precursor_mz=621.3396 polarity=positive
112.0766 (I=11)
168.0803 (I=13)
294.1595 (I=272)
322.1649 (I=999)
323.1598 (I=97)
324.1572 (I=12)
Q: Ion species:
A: [2M+Na]+
Q: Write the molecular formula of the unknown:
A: C16H21N5O
Q: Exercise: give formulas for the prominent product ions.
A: 322.1649 C16H21N5NaO+
Q: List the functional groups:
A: amide; benzene ring; pyrrolidine
Q: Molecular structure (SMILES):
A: O=C(Cn1nnnc1CCCc1ccccc1)N1CCCC1
Q: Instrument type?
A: Bruker timsTOF Pro 2
Q: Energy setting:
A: 20/40/60 eV combined
Q: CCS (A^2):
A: 244.5
